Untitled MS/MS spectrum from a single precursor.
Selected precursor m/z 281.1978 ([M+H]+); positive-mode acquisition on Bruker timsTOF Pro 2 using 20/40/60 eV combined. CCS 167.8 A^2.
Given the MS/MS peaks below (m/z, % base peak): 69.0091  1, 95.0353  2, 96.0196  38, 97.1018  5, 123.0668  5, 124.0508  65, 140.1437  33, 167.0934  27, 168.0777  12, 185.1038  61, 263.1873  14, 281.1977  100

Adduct [M+H]+ -> M = 281.1978 - 1.0073 = 280.1905 Da
With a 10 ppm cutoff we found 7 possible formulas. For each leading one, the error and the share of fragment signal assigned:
C14H24N4O2 +2.1 ppm, 100%
C12H29N2O3P -3.8 ppm, 99%
C9H25ClN8 +5.2 ppm, 92%
Of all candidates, C14H24N4O2 explains the product ions best (+2.1 ppm, RDBE 5).
Can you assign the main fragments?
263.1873 C14H23N4O+, loss of water (H2O)
185.1038 C7H13N4O2+, loss of C7H12
168.0777 C7H10N3O2+, loss of C7H15N
167.0934 C7H11N4O+, loss of C7H14O
140.1437 C9H18N+, loss of C5H7N3O2
124.0508 C5H6N3O+, loss of C9H19NO
123.0668 C5H7N4+, loss of C9H18O2
97.1018 C7H13+, loss of C7H12N4O2
96.0196 C3H2N3O+, loss of C11H23NO
Q: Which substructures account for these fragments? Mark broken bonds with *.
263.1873 *CCN(CC1CCCCC1)C(=O)c1cnn(CC)n1
185.1038 *N(CCO)C(=O)c1cnn(CC)n1
140.1437 *CCN(*)CC1CCCCC1
124.0508 *C(=O)c1cnn(CC)n1
ID: CCn1ncc(C(=O)N(CCO)CC2CCCCC2)n1  FORMULA: C14H24N4O2
